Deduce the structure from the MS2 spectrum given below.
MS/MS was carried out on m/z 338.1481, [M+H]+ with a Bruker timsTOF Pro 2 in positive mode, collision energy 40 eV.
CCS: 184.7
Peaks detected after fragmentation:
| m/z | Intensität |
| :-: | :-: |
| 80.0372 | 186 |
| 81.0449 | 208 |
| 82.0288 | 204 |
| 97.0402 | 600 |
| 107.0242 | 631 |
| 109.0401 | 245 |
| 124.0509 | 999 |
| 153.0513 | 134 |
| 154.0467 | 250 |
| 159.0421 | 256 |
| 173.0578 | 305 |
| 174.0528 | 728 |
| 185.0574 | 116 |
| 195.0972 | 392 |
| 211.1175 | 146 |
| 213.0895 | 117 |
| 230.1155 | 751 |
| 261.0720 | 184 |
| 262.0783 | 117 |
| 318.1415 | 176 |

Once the [M+H]+ adduct is accounted for, M = 338.1481 - 1.0073 = 337.1408 Da.
Formula: C17H18F3N3O, +1.9 ppm, RDBE 9 (one of 48 candidates at 10 ppm).
Candidate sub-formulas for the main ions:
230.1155 C12H15F3N+, loss of C5H4N2O
195.0972 C12H13F2+, loss of C5H6FN3O
174.0528 C8H7F3N+, loss of C9H12N2O
159.0421 C8H6F3+, loss of C9H13N3O
154.0467 C8H6F2N+, loss of C9H13FN2O
124.0509 C5H6N3O+, loss of C12H13F3
109.0401 C5H5N2O+, loss of C12H14F3N
107.0242 C5H3N2O+, loss of C12H16F3N
81.0449 C4H5N2+, loss of C13H14F3NO
The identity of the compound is c1cc(C(NC(=O)c2cncnc2)C(C)(C)C)cc(C(F)(F)F)c1, formula C17H18F3N3O.
